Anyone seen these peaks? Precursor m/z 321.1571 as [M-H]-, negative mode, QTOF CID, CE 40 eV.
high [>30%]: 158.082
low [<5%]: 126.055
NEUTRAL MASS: 322.1641
FORMULA: C15H22N4O4
PRECURSOR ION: C15H21N4O4-
FRAGMENTS: 158.082 C7H12NO3-, 126.055 C6H8NO2-
SMILES: COCC1(C(=O)O)CCN(C(=O)Nc2cn(C)nc2C2CC2)C1
